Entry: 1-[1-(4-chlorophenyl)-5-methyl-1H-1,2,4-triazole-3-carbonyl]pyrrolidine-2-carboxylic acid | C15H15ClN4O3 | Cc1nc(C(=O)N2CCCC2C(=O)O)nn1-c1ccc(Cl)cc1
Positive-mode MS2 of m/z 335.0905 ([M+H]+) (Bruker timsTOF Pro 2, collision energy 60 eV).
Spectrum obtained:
mz = [99.000,111.000,151.007,220.027]
intensity = [61,37,100,29]
ann = ["","C6H4Cl+","","C10H7ClN3O+"]
Collision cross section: 176.6
